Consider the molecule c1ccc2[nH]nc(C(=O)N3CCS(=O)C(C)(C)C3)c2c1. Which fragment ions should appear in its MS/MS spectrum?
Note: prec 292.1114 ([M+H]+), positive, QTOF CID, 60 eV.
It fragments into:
145.0404 [100] <C8H5N2O+>, 90.0344 [73], 117.0456 [37] <C7H5N2+>, 89.0389 [19], 77.0055 [6] <C2H5OS+>, 63.0231 [3], 72.0814 [3] <C4H10N+>, 144.0564 [2] <C8H6N3+>
